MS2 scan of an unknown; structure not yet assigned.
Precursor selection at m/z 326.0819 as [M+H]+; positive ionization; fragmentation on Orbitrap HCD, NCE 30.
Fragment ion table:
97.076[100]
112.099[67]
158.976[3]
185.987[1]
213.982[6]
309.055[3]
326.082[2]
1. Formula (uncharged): C15H17Cl2N3O
2. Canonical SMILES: COc1c(C(C#N)N2N=C(C)CC2(C)C)ccc(Cl)c1Cl
